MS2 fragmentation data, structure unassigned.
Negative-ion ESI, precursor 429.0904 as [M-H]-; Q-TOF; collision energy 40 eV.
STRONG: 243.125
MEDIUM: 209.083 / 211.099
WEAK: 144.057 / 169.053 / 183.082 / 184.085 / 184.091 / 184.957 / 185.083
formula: C21H20Cl2N4O2
smiles: COC1CC(c2nc(-c3cccnc3)c[nH]2)N(C(=O)Cc2ccc(Cl)cc2Cl)C1
